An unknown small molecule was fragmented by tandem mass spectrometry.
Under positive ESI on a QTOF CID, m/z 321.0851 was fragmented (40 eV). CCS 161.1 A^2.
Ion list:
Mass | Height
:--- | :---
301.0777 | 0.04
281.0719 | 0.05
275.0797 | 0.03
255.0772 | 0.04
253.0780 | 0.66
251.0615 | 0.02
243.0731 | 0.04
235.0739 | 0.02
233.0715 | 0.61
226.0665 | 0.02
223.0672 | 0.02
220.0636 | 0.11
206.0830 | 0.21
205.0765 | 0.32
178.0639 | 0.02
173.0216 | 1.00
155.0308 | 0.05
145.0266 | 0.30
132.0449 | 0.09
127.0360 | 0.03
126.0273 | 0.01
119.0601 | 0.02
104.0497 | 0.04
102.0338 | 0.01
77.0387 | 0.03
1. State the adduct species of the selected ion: [M+H]+
2. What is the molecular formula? C16H11F3N2O2
3. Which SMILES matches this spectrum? O=C1CN(C(=O)c2ccccc2C(F)(F)F)c2ccccc2N1
